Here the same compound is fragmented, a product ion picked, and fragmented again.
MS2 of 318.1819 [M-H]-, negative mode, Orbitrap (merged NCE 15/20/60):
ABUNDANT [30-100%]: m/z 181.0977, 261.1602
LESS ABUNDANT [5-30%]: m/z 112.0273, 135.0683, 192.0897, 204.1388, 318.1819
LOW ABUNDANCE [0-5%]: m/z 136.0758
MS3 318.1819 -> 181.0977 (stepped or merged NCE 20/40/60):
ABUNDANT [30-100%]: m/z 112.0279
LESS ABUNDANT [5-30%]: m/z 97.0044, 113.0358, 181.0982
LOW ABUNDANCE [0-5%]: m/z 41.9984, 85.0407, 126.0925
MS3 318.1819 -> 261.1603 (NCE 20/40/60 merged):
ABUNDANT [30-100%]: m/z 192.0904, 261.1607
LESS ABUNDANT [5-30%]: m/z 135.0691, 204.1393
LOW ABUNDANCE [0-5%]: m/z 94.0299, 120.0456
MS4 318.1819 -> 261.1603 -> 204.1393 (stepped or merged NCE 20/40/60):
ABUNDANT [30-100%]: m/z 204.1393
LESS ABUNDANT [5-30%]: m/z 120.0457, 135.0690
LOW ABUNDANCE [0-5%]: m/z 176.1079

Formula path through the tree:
C17H24N3O3- -(C8H11NO)-> C9H13N2O2-
C17H24N3O3- -(C2H3NO)-> C15H21N2O2- -(C2H3NO)-> C13H18NO-
- Empirical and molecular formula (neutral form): C17H25N3O3
- Structure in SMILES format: CCc1cc(C(=O)N(CC(=O)NC)CC2CCC2)cn(C)c1=O
